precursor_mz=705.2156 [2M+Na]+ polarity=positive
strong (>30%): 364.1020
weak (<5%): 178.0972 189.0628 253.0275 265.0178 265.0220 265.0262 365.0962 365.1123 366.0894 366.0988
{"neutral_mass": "341.1122", "formula": "C14H17F2N5OS", "precursor_ion": "C28H34F4N10NaO2S2+", "smiles": "CCCCn1nnnc1CSCC(=O)Nc1ccc(F)c(F)c1", "name": "2-{[(1-butyl-1H-1,2,3,4-tetrazol-5-yl)methyl]sulfanyl}-N-(3,4-difluorophenyl)acetamide", "instrument": "Bruker timsTOF Pro 2", "collision_energy": "60 eV", "ccs": "253.8"}
